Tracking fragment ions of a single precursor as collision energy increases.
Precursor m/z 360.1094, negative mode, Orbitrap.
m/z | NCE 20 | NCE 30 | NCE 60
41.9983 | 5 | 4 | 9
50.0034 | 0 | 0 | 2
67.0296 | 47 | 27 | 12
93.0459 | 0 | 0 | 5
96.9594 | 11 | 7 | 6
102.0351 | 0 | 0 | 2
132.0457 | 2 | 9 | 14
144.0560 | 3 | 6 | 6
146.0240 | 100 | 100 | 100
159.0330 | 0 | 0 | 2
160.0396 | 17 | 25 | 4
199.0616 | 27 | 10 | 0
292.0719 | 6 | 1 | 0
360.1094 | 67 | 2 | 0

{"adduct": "[M-H]-", "fragments": "199.0616 C10H7N4O-; 146.0240 C8H4NO2-; 132.0457 C8H6NO-; 67.0296 C3H3N2-", "formula": "C19H15N5O3", "smiles": "O=C(CN1C(=O)c2ccccc2C1=O)NCc1cccnc1-n1ccnc1"}
